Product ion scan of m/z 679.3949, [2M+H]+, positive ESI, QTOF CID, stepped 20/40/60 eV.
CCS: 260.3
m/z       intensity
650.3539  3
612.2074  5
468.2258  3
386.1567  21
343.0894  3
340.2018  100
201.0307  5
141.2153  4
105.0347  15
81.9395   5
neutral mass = 339.1947
formula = C20H25N3O2
precursor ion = C40H51N6O4+
diagnostic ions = 105.0347 = benzoyl
smiles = N#CC1(CNC(=O)C2CCN(C(=O)c3ccccc3)C2)CCCCC1
name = 1-benzoyl-N-[(1-cyanocyclohexyl)methyl]pyrrolidine-3-carboxamide
